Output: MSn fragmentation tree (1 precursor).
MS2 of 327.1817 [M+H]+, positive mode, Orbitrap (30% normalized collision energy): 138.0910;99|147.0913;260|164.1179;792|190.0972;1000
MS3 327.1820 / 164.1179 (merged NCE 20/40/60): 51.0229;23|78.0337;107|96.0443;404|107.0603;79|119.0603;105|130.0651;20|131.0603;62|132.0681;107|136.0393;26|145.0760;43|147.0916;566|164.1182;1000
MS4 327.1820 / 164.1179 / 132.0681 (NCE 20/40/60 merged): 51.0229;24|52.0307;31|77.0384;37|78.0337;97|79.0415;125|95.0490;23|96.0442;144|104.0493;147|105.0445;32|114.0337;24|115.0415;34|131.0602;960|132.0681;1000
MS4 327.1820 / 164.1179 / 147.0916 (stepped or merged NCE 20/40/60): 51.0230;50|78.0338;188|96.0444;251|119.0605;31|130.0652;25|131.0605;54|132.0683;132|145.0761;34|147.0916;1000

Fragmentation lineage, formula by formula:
C18H23N4O2+, minus C9H9NO2 gives C9H14N3+, minus CH6N gives C8H8N2+
C18H23N4O2+, minus C9H9NO2 gives C9H14N3+, minus H3N gives C9H11N2+
Question: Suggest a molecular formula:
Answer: C18H22N4O2
Question: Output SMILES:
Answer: CCOc1cccc(NC(=O)NC2CCN(c3ccccn3)C2)c1
